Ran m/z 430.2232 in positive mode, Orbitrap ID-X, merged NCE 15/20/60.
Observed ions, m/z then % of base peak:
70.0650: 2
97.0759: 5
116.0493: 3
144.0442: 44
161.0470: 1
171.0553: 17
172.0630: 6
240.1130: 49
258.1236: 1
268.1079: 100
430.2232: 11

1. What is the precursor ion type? [M+H]+
2. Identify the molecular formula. C25H27N5O2
3. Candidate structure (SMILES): CCCc1nnc(-c2cc3ccccc3n2CC(=O)N2CCN(c3ccccc3)CC2)o1
